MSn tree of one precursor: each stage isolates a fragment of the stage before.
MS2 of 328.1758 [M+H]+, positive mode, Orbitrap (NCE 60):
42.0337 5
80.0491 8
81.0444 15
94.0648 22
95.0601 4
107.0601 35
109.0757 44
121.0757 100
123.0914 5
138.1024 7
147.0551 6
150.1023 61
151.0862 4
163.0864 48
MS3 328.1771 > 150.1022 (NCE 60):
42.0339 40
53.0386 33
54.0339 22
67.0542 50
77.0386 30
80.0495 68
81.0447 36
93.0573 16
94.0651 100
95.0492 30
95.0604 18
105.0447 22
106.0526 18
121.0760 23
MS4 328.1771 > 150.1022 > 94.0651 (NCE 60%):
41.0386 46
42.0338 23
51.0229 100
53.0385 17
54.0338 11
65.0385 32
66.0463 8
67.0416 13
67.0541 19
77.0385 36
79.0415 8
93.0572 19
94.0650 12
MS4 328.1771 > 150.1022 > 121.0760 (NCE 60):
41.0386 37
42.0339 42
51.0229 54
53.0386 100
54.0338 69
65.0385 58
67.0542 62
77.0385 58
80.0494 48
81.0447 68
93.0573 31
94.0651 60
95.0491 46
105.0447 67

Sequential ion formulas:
C17H22N5O2+ -(C9H10N2O2)-> C8H12N3+ -(C2H4N2)-> C6H8N+
C17H22N5O2+ -(C9H10N2O2)-> C8H12N3+ -(CH3N)-> C7H9N2+
Which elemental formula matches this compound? C17H21N5O2
Report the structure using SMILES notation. CC(=O)Nc1cccc(NC(=O)CN2Cc3cn[nH]c3C(C)C2)c1
